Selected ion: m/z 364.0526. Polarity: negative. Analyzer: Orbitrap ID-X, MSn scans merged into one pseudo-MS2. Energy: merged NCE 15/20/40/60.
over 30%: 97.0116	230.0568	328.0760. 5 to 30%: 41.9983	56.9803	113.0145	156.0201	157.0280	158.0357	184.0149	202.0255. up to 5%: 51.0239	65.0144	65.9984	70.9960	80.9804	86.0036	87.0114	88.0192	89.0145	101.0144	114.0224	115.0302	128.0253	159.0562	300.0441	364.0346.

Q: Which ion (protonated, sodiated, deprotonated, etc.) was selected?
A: [M+Cl]-
Q: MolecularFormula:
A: C16H15N3O3S
Q: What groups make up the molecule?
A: ester, amide, pyridine, thiophene, pyrazole
Q: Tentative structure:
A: CCOC(=O)c1cnn2ccc(NC(=O)c3cc(C)cs3)cc12
